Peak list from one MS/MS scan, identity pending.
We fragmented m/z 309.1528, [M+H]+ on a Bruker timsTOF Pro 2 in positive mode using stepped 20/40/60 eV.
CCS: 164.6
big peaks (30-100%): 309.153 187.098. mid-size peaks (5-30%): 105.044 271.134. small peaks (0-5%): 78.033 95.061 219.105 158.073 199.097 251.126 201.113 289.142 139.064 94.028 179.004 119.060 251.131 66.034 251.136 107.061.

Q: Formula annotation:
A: C15H18F2N4O
Q: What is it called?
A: {4,4-difluoro-1-[6-(4-methyl-1H-pyrazol-1-yl)pyridin-2-yl]piperidin-3-yl}methanol
Q: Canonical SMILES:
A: Cc1cnn(-c2cccc(N3CCC(F)(F)C(CO)C3)n2)c1
